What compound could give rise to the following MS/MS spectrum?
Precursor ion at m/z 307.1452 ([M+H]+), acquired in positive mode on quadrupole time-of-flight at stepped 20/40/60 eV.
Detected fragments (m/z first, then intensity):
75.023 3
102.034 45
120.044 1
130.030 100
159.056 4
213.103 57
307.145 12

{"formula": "C19H18N2O2", "smiles": "N#Cc1ccc(C(=O)N2CCC(Oc3ccccc3)CC2)cc1", "name": "4-(4-phenoxypiperidine-1-carbonyl)benzonitrile"}
